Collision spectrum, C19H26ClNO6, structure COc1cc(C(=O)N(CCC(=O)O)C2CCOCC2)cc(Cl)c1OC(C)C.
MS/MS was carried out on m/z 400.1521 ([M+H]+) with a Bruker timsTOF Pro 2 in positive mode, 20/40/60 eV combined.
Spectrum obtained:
129.011 <39> [C6H6ClO+]
141.983 <21>
157.006 <86> [C7H6ClO2+]
185.000 <1000> [C8H6ClO3+]
227.047 <312> [C11H12ClO3+]
400.152 <33> [C19H27ClNO6+]
Collision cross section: 196.3
